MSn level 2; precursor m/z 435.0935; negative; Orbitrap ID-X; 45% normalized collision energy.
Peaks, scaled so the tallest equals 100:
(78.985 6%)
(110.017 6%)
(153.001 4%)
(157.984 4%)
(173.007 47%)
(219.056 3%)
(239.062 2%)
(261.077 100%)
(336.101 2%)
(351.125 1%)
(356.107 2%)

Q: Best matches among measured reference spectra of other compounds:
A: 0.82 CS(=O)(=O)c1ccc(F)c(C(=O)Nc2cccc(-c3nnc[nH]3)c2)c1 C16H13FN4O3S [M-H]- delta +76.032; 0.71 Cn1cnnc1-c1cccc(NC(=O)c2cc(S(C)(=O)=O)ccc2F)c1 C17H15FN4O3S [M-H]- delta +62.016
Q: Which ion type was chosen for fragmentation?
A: [M-H]-
Q: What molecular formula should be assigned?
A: C22H17FN4O3S
Q: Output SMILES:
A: CS(=O)(=O)c1ccc(F)c(C(=O)Nc2ccc(-c3nc(-c4ccccc4)n[nH]3)cc2)c1
